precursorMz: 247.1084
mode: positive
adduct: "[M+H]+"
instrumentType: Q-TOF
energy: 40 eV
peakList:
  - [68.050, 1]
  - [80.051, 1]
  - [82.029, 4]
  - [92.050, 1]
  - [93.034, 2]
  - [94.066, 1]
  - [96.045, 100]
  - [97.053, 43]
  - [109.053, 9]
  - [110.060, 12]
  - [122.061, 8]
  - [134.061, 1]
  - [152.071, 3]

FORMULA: C13H14N2O3
SMILES: CC(=O)Nc1ccc(OCc2ncc(C)o2)cc1
NAME: N-{4-[(5-methyl-1,3-oxazol-2-yl)methoxy]phenyl}acetamide
